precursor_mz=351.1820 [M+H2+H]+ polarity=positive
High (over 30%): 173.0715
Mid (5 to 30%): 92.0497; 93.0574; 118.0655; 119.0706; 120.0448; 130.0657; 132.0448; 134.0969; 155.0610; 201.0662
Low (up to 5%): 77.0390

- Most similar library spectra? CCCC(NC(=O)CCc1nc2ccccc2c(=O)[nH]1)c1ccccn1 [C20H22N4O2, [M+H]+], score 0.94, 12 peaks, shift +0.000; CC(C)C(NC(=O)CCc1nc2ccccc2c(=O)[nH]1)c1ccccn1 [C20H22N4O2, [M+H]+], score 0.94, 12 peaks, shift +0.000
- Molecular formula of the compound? C20H20N4O2
- Formula, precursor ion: C20H23N4O2+
- Fragment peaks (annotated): 173.0715 C10H9N2O+, 93.0574 C6H7N+, 92.0497 C6H6N+
- List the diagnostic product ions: 77.0390 = phenyl
- Structure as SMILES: Cc1cc(=O)[nH]c(-c2cccc(NC(=O)c3ccc(N(C)C)cc3)c2)n1
- Instrument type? Bruker timsTOF Pro 2
- CE: 60 eV
- Collision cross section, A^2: 184.1
